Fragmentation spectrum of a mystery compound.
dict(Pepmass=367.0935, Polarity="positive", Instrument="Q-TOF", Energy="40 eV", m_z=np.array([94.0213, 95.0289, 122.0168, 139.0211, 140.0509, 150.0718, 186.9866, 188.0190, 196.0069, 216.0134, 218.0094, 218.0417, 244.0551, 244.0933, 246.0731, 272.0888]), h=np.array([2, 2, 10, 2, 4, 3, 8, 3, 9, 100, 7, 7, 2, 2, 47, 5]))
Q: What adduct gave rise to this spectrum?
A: [M+H]+
Q: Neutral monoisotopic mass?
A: 366.0850
Q: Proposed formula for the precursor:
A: C17H17F2N2O3S+
Q: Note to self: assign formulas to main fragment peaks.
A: 246.0731 C14H10F2NO+, 216.0134 C8H7FNO3S+, 196.0069 C8H6NO3S+
Q: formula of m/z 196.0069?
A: C8H6NO3S+
Q: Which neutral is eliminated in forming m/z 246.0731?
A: C3H7NO2S
Q: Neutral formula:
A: C17H16F2N2O3S
Q: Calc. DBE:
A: 10
Q: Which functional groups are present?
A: amide, sulfonamide, benzene ring, aryl fluoride
Q: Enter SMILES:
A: N1(C(=O)c2ccc(F)c(S(=O)(=O)NC)c2)CCCc2cc(F)ccc21
